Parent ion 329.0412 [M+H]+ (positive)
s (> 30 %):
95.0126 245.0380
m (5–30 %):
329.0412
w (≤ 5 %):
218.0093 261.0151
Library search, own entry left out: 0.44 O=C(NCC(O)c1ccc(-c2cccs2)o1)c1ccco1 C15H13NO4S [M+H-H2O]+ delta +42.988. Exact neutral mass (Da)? 328.0340. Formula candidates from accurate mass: C13H8ClF3N4O (+0.2 ppm), C16H12N2O2S2 (-0.3 ppm), C14H14FO4PS (+1.5 ppm), C18H7F3O3 (-2.5 ppm), C9H15ClFN4O2PS (+4.1 ppm); 58 CHNOPSFCl formulas within 5 ppm. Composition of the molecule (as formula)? C16H12N2O2S2. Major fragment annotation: 245.0380 C12H9N2O2S+, 95.0126 C5H3O2+. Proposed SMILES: N1(C(=O)c2ccco2)N=C(c2cccs2)CC1c1cccs1. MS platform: Orbitrap ID-X. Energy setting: 15% (normalized).
